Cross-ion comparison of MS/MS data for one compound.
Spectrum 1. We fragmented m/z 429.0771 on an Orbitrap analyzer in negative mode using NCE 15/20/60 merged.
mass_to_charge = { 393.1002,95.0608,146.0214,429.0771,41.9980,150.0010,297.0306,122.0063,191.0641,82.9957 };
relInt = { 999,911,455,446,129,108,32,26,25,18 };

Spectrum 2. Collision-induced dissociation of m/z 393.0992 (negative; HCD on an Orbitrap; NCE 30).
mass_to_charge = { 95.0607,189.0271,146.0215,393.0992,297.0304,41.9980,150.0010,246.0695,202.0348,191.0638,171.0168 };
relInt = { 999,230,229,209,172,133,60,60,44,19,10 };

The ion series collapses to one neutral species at 394.1077 from 429.0771 as [M+Cl]-, 394.1065 from 393.0992 as [M-H]-.
1. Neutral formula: C18H17F3N4OS
2. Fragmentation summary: from the [M-H]- precursor, 246.0695 C12H12N3OS-, 41.9980 CNO-
3. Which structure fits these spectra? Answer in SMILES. Cc1cc(C)n(C(CNC(=O)c2ccc(C(F)(F)F)nc2)c2ccsc2)n1
